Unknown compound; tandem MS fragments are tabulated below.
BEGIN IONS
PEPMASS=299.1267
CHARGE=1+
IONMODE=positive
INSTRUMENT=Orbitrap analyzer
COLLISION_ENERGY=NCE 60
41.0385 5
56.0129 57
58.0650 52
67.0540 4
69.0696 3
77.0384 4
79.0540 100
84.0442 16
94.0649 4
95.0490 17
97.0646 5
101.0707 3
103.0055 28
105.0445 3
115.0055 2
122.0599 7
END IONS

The [M+H]+ assignment implies a neutral mass of 299.1267 - 1.0073 = 298.1194 Da.
formula_candidates=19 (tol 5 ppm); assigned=C13H19ClN4O2; error=-0.8 ppm; rdbe=6
Can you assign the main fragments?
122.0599 C7H8NO+, loss of C6H12ClN3O
103.0055 C3H4ClN2+, loss of C10H16N2O2
97.0646 C6H9O+, loss of C7H11ClN4O
95.0490 C6H7O+, loss of C7H13ClN4O
84.0442 C4H6NO+, loss of C9H14ClN3O
79.0540 C6H7+, loss of C7H13ClN4O2
58.0650 C3H8N+, loss of C10H12ClN3O2
56.0129 C2H2NO+, loss of C11H18ClN3O
41.0385 C3H5+, loss of C10H15ClN4O2
What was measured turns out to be O=C(NC1CC(Cn2cc(Cl)cn2)CC1O)N1CCC1, i.e. C13H19ClN4O2.
